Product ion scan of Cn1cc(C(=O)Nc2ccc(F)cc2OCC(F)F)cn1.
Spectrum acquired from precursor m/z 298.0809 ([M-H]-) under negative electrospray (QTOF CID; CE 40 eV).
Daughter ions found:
95.030:31[C6H4F-] 120.025:10[C7H3FN-] 136.021:14[C7H3FNO-] 149.028:9[C8H4FNO-] 150.036:100[C8H5FNO-] 152.016:41[C7H3FNO2-] 174.023:8 232.053:15[C11H7FN3O2-]
Ion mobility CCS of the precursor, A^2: 162.7
